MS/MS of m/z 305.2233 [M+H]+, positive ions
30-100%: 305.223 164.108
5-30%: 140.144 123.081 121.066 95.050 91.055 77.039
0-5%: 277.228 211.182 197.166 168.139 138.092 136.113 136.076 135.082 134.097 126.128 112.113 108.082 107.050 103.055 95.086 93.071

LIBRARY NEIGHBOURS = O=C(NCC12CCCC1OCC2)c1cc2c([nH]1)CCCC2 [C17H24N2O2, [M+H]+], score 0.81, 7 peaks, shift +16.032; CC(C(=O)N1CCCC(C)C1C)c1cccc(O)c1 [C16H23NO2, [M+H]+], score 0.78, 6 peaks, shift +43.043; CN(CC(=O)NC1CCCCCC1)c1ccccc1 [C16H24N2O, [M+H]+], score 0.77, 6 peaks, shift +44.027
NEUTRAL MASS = 304.2151
FORMULA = C18H28N2O2
SMILES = CC(C(=O)N(C)C1CCCCC1)N1CCCc2occc2C1
INSTRUMENT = Bruker timsTOF Pro 2
COLLISION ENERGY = stepped 20/40/60 eV
CCS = 174.8
